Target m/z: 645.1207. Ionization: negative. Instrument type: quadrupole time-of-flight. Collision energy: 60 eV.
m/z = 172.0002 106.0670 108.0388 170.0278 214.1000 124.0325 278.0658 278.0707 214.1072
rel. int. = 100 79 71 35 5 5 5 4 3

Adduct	[2M-H]-
Formula	C15H14FNO4S
Fragments	278.0658 C14H13FNO2S-; 172.0002 C7H5FO2S-; 170.0278 C7H8NO2S-; 124.0325 C7H5FO-
Smiles	C(=O)(O)c1cc(S(=O)(=O)N(C)c2ccccc2)c(F)cc1C
